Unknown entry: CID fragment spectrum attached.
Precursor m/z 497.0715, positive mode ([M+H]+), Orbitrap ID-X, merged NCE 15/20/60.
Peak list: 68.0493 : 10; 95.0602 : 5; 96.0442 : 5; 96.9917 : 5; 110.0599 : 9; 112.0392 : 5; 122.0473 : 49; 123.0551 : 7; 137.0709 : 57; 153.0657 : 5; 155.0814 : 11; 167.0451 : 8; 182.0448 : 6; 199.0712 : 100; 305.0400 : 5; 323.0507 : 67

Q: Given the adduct [M+H]+, what is the neutral mass? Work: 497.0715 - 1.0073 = 496.0642 Da.
Mass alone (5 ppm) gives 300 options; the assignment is C15H18F2N6O7S2, error -0.9 ppm, RDBE 9.
Top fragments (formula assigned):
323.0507 C11H13F2N2O5S+, loss of C4H6N4O2S
305.0400 C11H11F2N2O4S+, loss of C4H8N4O3S
199.0712 C6H13F2N2OS+, loss of C9H6N4O6S
182.0448 C8H8NO4+, loss of C7H11F2N5O3S2
167.0451 C7H7N2O3+, loss of C8H12F2N4O4S2
112.0392 C5H6NO2+, loss of C10H13F2N5O5S2
96.9917 C2H3F2S+, loss of C13H16N6O7S
What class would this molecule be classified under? Organic acids and derivatives > Carboxylic acids and derivatives > Amino acids, peptides, and analogues
Result: Flomoxef | C15H18F2N6O7S2 | COC1(NC(=O)CSC(F)F)C(=O)N2C(C(=O)O)=C(CSc3nnnn3CCO)COC21
